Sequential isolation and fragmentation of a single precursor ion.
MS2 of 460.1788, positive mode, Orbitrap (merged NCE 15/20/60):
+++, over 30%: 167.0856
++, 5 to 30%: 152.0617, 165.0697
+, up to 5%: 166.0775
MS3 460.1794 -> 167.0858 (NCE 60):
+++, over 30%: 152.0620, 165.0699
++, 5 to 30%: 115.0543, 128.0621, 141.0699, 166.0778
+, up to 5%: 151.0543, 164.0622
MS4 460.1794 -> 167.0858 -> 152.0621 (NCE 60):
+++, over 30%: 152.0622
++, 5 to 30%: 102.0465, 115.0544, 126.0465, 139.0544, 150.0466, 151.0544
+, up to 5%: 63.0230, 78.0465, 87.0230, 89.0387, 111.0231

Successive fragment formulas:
C27H27ClN3O2+ -(C14H16ClN3O2)-> C13H11+ -(CH3)-> C12H8+
adduct: [M+H]+
formula: C27H26ClN3O2
smiles: C1(=O)CC(N2CCN(C(c3ccccc3)c3ccccc3)CC2)C(=O)N1c1ccccc1Cl
